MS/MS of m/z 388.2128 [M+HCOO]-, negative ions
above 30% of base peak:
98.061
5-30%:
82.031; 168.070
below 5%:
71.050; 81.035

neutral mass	343.2147
formula	C21H29NO3
rdbe	8
smiles	O=C(CC1COC(=O)C1)NC(Cc1ccccc1)CC1CCCCC1
instrument	Bruker timsTOF Pro 2
collision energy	60 eV
ccs	197.3
